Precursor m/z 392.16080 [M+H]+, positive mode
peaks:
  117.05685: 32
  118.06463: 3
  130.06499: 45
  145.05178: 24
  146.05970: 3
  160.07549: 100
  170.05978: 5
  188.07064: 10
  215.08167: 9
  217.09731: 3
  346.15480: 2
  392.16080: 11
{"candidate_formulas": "C12H25ClF3N7S (+0.6 ppm), C22H21N3O4 (+0.8 ppm), C25H20F3N (-3.2 ppm), C21H26ClNO4 (-3.9 ppm); 53 CHNOPSFCl formulas within 5 ppm", "formula": "C22H21N3O4", "precursor_ion": "C22H22N3O4+", "diagnostic_ions": "130.06499 = indolylmethyl (quinolinium)", "class": "Organic acids and derivatives > Carboxylic acids and derivatives", "smiles": "COc1ccc2c(ccn2CC(=O)NC(Cc2c[nH]c3ccccc23)C(=O)O)c1", "instrument": "Orbitrap ID-X", "collision_energy": "stepped or merged NCE 20/30/60"}
